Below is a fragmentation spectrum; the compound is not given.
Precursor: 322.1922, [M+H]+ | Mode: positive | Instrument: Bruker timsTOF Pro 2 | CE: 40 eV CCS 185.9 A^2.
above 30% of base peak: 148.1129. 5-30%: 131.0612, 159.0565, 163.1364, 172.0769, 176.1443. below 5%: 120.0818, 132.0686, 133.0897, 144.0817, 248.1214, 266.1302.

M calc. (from [M+H]+): 322.1922 - 1.0073 = 321.1849 Da
My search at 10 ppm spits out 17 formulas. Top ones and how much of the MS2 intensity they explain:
C17H24FN3O2 -1.0 ppm, 99%
C20H23N3O +2.5 ppm, 100%
C17H27N3OS -8.0 ppm, 97%
Highest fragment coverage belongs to C20H23N3O, which deviates by +2.5 ppm and has RDBE 11.
My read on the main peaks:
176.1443 C12H18N+, loss of C8H6N2O
163.1364 C11H17N+, loss of C9H7N2O
159.0565 C9H7N2O+, loss of C11H17N
148.1129 C10H14N+, loss of C10H10N2O
144.0817 C10H10N+, loss of C10H14N2O
132.0686 C8H8N2+, loss of C12H16NO
131.0612 C8H7N2+, loss of C12H17NO
Annotated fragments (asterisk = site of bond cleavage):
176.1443 *CN(C)c1ccc(C(C)(C)C)cc1
163.1364 *N(C)c1ccc(C(C)(C)C)cc1
159.0565 *Cc1cc(=O)n2ccccc2n1
Verdict: CN(Cc1cc(=O)n2ccccc2n1)c1ccc(C(C)(C)C)cc1 (formula C20H23N3O).
